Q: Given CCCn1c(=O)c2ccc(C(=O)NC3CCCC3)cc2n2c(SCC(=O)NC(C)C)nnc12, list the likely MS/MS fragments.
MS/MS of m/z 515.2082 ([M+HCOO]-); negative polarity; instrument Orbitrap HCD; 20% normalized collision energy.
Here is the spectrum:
[130.033,0.05] "C5H8NOS-",[338.161,1.00] "C18H20N5O2-",[384.148,0.03] "C19H22N5O2S-",[395.219,0.20],[423.213,0.03],[469.201,0.32] "C23H29N6O3S-"
